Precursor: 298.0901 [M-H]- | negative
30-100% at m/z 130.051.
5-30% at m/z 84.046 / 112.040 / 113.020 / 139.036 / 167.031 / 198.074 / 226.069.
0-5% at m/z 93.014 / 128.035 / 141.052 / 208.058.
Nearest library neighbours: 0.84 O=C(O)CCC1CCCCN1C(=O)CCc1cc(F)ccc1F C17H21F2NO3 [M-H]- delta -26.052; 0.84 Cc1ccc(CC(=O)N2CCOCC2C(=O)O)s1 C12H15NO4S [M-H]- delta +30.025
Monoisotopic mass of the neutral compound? 299.0969
Composition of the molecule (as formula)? C14H15F2NO4
What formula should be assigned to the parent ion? C14H14F2NO4-
Give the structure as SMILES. O=C(O)C1CC(O)CN1C(=O)CCc1ccc(F)c(F)c1
Instrument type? Bruker timsTOF Pro 2
CE: 40 eV
Collision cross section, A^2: 164.0
